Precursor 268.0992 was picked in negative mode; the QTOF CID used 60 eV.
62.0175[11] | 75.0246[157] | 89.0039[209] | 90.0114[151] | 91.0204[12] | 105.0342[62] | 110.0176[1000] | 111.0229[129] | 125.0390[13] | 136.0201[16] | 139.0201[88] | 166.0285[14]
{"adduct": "[M-H]-", "formula": "C13H16FNO4", "fragments": "139.0201 C7H4FO2-; 110.0176 C6H3FO-; 105.0342 C7H5O-; 90.0114 C6H2O-; 75.0246 C6H3-", "smiles": "COc1ccc(C(=O)NC(C(=O)O)C(C)C)cc1F"}
